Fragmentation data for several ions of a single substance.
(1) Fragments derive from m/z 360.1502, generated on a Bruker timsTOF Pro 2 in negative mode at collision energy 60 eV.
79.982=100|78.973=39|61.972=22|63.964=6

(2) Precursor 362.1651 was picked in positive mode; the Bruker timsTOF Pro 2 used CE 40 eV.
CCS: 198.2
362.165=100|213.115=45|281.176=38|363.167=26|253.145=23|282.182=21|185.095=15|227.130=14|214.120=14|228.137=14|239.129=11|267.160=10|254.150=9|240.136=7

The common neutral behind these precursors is 361.1575 from 360.1502 as [M-H]-, 361.1578 from 362.1651 as [M+H]+.
{"formula": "C17H23N5O2S", "fragments": "from the [M+H]+ precursor, 282.182 C17H22N4+, 281.176 C17H21N4+, 253.145 C15H17N4+, 227.130 C13H15N4+, 213.115 C12H13N4+", "smiles": "CCc1cc(N2CCC(CS(N)(=O)=O)CC2)nc(-c2ccncc2)n1", "name": "{1-[6-ethyl-2-(pyridin-4-yl)pyrimidin-4-yl]piperidin-4-yl}methanesulfonamide"}
